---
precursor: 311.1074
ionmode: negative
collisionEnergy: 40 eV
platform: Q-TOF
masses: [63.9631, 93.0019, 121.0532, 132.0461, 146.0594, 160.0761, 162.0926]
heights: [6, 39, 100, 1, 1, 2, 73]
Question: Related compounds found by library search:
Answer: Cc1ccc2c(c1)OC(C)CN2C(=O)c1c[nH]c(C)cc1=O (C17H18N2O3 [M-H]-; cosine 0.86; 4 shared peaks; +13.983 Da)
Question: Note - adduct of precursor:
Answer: [M-H]-
Question: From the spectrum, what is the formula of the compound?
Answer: C14H20N2O4S
Question: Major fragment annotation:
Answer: 162.0926 C10H12NO-; 121.0532 C7H7NO-; 93.0019 C2H5O2S-
Question: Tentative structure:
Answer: CCS(=O)(=O)NCC(=O)N1CC(C)Oc2cc(C)ccc21
Question: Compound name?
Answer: N-[2-(2,7-dimethyl-3,4-dihydro-2H-1,4-benzoxazin-4-yl)-2-oxoethyl]ethane-1-sulfonamide
